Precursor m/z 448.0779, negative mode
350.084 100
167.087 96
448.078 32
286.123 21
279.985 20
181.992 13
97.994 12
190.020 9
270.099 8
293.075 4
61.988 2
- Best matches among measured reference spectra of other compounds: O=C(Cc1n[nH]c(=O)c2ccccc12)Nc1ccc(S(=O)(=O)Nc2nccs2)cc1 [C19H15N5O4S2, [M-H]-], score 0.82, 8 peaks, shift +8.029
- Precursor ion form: [M-H]-
- Which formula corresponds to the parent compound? C23H19N3O3S2
- Compute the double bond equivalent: 16
- Propose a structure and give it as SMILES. O=C(Nc1ccc(S(=O)(=O)Nc2nccs2)cc1)C(c1ccccc1)c1ccccc1
- Instrument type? Orbitrap ID-X
- Which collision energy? NCE 30%
